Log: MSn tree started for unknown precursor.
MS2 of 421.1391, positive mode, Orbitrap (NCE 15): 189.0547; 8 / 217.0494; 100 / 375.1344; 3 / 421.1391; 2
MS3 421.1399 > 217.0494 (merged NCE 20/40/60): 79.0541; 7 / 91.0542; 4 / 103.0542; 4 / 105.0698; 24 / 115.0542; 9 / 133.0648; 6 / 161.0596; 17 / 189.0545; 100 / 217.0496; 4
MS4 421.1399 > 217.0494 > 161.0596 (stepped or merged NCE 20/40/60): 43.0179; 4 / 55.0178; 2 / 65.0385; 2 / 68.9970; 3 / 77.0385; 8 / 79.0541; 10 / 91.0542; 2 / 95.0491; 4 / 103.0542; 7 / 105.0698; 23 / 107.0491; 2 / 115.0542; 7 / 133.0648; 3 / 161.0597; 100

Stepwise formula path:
C23H21N2O6+ -(C11H12N2O2)-> C12H9O4+ -(C2O2)-> C10H9O2+
Ionized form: [M+H]+
Which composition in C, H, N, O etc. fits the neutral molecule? C23H20N2O6
Structural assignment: c1c(O)ccc2c(C)c(CC(=O)NC(Cc3c[nH]c4ccccc34)C(=O)O)c(=O)oc12
Best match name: EiM07-20340
